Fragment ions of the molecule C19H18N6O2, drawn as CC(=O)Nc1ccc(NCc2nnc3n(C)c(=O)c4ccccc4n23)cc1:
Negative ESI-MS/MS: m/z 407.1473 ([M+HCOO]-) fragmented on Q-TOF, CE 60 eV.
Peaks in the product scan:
133.041 100 C7H5N2O-
148.065 28
119.062 26 C7H7N2-
161.072 20 C9H9N2O-
199.062 17 C10H7N4O-
117.046 6 C7H5N2-
105.046 5 C6H5N2-
142.041 5
156.044 4
145.040 4 C8H5N2O-
184.038 4
173.061 3
